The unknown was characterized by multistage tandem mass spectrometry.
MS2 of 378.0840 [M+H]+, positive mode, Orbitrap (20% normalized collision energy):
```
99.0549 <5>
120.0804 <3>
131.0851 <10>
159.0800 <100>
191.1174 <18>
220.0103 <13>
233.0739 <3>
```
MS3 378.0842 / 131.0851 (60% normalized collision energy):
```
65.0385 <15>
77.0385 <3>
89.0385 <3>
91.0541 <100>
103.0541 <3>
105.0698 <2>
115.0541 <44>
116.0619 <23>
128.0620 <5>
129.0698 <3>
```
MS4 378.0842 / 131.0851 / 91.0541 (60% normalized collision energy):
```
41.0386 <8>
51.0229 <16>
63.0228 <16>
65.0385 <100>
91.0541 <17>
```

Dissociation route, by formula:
C18H18ClFN3OS+, minus C8H7ClFN3OS gives C10H11+, minus C3H4 gives C7H7+
1. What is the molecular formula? C18H17ClFN3OS
2. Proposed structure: Cc1ccc(C2CC2C(=O)NNC(=S)Nc2ccc(F)c(Cl)c2)cc1
3. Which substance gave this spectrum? N-(3-chloro-4-fluorophenyl)-2-{[2-(4-methylphenyl)cyclopropyl]carbonyl}hydrazinecarbothioamide
